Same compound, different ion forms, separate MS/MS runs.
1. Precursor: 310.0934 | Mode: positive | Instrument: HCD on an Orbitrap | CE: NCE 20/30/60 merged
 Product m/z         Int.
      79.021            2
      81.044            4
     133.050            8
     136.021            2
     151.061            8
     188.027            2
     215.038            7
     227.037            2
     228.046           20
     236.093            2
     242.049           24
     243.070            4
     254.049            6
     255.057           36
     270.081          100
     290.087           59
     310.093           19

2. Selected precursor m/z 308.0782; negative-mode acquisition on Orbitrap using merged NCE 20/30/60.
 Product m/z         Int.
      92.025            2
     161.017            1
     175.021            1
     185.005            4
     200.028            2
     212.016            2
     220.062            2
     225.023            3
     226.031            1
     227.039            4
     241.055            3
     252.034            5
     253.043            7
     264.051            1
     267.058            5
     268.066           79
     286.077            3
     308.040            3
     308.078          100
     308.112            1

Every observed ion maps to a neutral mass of 309.0861 from 310.0934 as [M+H]+; 309.0855 from 308.0782 as [M-H]-.
1. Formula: C13H13F2N5S
2. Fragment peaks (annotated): from the [M+H]+ precursor, 290.087 C13H13FN5S+, 270.081 C13H12N5S+, 255.057 C12H9N5S+, 242.049 C11H8N5S+, 228.046 C11H8N4S+
3. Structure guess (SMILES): CCc1cc2c(Nc3cnn(C)c3C(F)F)ncnc2s1
4. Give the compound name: 5-(difluoromethyl)-N-{6-ethylthieno[2,3-d]pyrimidin-4-yl}-1-methyl-1H-pyrazol-4-amine
